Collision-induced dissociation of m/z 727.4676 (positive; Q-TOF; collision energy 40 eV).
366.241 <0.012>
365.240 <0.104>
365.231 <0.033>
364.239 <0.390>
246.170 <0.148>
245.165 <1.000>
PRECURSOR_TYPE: [2M+H]+
Suggest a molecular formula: C23H29N3O
Q: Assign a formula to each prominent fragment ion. 364.239 C23H30N3O+, 245.165 C15H21N2O+
Candidate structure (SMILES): CNC(=O)c1cccc(CN2CCC(CN3CCc4ccccc43)CC2)c1
